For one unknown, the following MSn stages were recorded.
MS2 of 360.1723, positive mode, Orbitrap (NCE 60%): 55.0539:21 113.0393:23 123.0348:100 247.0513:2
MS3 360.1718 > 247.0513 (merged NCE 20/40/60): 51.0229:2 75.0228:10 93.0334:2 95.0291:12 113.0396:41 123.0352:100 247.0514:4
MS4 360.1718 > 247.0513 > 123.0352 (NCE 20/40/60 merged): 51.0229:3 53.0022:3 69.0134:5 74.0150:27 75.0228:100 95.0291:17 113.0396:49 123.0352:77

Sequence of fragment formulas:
C19H23FN3O3+ -(C7H15N)-> C12H8FN2O3+
Fragmented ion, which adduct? [M+H]+. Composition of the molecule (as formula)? C19H22FN3O3. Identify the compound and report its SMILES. COc1cc(=O)n(-c2ccc(F)cc2)nc1C(=O)NC1CCCCCC1.
